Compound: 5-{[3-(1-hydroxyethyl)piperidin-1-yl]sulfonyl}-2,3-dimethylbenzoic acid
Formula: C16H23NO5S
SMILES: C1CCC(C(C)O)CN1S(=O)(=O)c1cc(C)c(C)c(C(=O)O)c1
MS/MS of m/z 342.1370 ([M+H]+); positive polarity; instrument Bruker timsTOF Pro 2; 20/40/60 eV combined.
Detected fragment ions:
324.126 (100), 149.060 (62), 256.064 (22), 91.055 (17), 213.022 (15), 77.039 (15), 93.070 (13), 342.137 (12)
CCS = 176.4
